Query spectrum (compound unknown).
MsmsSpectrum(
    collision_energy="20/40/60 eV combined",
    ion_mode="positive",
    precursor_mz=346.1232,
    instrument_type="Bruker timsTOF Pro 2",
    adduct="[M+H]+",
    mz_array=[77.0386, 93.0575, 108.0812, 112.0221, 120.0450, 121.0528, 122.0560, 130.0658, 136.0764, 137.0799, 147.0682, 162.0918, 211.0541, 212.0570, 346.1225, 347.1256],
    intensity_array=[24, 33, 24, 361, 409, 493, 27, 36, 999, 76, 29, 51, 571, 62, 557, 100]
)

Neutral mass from [M+H]+: 346.1232 - 1.0073 = 345.1159 Da.
Taking C17H19N3O3S from the 70 candidates at 10 ppm (+3.5 ppm error, RDBE 10).
Explaining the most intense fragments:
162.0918 C10H12NO+, loss of C7H8N2O2S
136.0764 C8H10NO+, loss of C9H10N2O2S
130.0658 C9H8N+, loss of C8H12N2O3S
121.0528 C7H7NO+, loss of C10H13N2O2S
120.0450 C7H6NO+, loss of C10H14N2O2S
112.0221 C5H6NS+, loss of C12H14N2O3
93.0575 C6H7N+, loss of C11H13N2O3S
Possible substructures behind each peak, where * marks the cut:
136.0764 *CN(*)c1ccccc1OC
121.0528 *N(*)c1ccccc1OC
120.0450 *N(*)c1ccccc1OC
112.0221 *Cc1nc(C)cs1
In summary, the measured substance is COc1ccccc1N1CC(C(=O)NCc2nc(C)cs2)CC1=O, of composition C17H19N3O3S.
